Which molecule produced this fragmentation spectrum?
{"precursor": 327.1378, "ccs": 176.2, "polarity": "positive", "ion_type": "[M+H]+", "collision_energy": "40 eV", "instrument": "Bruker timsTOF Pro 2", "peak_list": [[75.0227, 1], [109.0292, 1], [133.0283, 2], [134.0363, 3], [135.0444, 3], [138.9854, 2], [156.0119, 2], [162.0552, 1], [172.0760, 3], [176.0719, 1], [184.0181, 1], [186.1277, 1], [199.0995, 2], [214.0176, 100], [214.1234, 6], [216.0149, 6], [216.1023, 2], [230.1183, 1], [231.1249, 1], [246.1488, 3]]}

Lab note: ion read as [M+H]+, so M = 327.1378 - 1.0073 = 326.1305 Da.
Within 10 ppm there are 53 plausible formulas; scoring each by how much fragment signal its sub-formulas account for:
C13H16F2N6O2 +0.7 ppm, 92%
C14H20FN4O2P -0.8 ppm, 95%
C15H20ClFN4O -1.4 ppm, 92%
C15H22N2O4S +1.5 ppm, 95%
Rather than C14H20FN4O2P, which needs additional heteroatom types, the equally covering C15H22N2O4S is selected (+1.5 ppm, RDBE 6).
Breaking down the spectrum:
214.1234 C14H16NO+, loss of CH7NO3S
214.0176 C8H8NO4S+, loss of C7H15N
135.0444 C8H7O2+, loss of C7H16N2O2S; methylenedioxybenzyl or methoxybenzoyl
Product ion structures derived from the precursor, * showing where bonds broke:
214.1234 *c1ccc(*)c(C(=O)N2CC(C)CC(C)C2)c1
214.0176 *C(=O)c1cc(S(N)(=O)=O)ccc1OC
135.0444 *C(=O)c1cc(*)ccc1OC
Final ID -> c1(S(N)(=O)=O)ccc(OC)c(C(=O)N2CC(C)CC(C)C2)c1 | C15H22N2O4S
